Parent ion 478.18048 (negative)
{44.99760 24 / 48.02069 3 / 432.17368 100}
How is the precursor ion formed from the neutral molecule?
[M+HCOO]-
Candidate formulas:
C25H27N3O2S (-0.3 ppm), C20H28ClN7S (+1.7 ppm), C18H27N9S2 (-1.9 ppm), C19H33Cl2N5S (-2.5 ppm); 76 CHNOPSFCl formulas within 5 ppm
Give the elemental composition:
C25H27N3O2S
Parent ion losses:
CH2O2 (formic acid from the adduct) to 432.17368
RDBE:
14
Is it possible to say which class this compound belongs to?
Organoheterocyclic compounds > Diazinanes > Piperazines
Q: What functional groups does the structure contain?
tertiary amine; aniline nitrogen; benzene ring; pyridine; piperazine; thiophene
Molecular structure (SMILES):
O=c1ccc2ccc(OCCCCN3CCN(c4cccc5sccc45)CC3)cc2[nH]1
Known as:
Brexpiprazole
Which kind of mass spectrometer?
Orbitrap ID-X
Which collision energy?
20% (normalized)
